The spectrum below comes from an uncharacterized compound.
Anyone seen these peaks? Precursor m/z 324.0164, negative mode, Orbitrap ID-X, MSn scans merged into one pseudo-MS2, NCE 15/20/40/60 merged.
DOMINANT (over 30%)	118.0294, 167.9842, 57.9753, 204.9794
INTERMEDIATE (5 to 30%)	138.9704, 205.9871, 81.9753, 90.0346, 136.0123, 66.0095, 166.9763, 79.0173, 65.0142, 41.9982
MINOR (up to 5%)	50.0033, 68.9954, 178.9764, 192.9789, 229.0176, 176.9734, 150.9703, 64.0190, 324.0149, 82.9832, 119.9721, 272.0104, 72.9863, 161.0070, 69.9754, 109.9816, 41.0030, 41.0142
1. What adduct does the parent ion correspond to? [M-H]-
2. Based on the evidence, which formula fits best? C12H6F3N5OS
3. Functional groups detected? benzene ring; trifluoromethyl
4. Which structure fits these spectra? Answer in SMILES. FC(F)(F)c1nnc2sc(Cc3noc4ccccc34)nn12
